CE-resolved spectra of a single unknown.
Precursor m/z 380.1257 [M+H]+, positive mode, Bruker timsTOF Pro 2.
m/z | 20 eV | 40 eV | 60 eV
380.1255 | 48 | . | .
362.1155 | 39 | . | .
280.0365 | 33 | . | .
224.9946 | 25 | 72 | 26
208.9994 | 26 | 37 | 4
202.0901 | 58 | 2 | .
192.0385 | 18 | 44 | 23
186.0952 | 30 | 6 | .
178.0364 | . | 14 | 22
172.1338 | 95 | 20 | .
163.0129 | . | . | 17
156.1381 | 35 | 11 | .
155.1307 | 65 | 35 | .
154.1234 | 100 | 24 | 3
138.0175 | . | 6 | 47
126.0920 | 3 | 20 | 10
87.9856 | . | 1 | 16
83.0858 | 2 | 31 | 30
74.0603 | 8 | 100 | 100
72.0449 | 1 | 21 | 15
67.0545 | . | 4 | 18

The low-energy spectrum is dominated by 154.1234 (C9H16NO+), the high-energy spectrum by 74.0603 (C3H8NO+).
Question: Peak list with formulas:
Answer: 362.1155 C15H19F3N3O2S+, 280.0365 C9H9F3N3O2S+, 224.9946 C6H4F3N2O2S+, 208.9994 C6H4F3N2OS+, 202.0901 C9H16NO2S+, 186.0952 C9H16NOS+, 163.0129 C5H5F2N2S+, 156.1381 C9H18NO+
Question: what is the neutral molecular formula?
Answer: C15H20F3N3O3S
Question: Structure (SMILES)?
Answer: CC(C(=O)NC1CCCCC1)S(=O)Cc1nc(O)cc(C(F)(F)F)n1
Question: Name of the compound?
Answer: N-cyclohexyl-2-{[4-hydroxy-6-(trifluoromethyl)pyrimidin-2-yl]methanesulfinyl}propanamide
